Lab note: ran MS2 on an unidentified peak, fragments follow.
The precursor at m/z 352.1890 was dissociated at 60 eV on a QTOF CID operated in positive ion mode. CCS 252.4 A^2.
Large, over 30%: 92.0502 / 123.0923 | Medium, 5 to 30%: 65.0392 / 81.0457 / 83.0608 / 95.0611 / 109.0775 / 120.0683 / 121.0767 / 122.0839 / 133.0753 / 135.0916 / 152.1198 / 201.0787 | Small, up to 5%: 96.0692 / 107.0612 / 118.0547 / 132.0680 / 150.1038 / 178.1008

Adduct [M+H]+ -> M = 352.1890 - 1.0073 = 351.1817 Da
At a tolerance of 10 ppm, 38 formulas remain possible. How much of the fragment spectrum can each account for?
C15H22FN7O2 -0.5 ppm, 100%
C18H21N7O +2.7 ppm, 99%
C17H25N3O5 +6.6 ppm, 100%
Explained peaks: C18H21N7O ties C17H25N3O5. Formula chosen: C18H21N7O (+2.7 ppm, RDBE 12).
Main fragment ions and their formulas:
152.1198 C8H14N3+, loss of C10H8N4O
135.0916 C8H11N2+, loss of C10H11N5O
133.0753 C8H9N2+, loss of C10H13N5O
123.0923 C7H11N2+, loss of C11H11N5O
122.0839 C7H10N2+, loss of C11H12N5O
120.0683 C7H8N2+, loss of C11H14N5O
95.0611 C5H7N2+, loss of C13H15N5O
92.0502 C6H6N+, loss of C12H16N6O
83.0608 C4H7N2+, loss of C14H15N5O
The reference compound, Cn1ccnc1C1CCN(C(=O)Nc2ccn(Cc3ccncc3)n2)C1, has the formula C18H21N7O.
